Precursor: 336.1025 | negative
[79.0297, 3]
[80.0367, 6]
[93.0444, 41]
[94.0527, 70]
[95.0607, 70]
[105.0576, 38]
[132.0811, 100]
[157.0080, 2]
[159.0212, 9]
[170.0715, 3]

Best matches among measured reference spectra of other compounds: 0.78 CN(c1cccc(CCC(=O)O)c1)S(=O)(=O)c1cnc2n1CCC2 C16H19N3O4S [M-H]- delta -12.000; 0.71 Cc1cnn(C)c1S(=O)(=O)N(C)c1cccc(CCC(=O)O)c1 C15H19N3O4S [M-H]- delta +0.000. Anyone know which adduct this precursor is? [M-H]-. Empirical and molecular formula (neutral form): C15H19N3O4S. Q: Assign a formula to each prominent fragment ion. 132.0811 C9H10N-, 95.0607 C5H7N2-, 93.0444 C5H5N2-. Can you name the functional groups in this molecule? carboxylic acid; aniline nitrogen; sulfonamide; benzene ring; pyrazole. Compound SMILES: Cc1c(S(=O)(=O)N(C)c2cccc(CCC(=O)O)c2)cnn1C. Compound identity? 3-[3-(N-methyl-1,5-dimethyl-1H-pyrazole-4-sulfonamido)phenyl]propanoic acid. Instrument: Bruker timsTOF Pro 2. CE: 60 eV. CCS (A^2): 180.9.
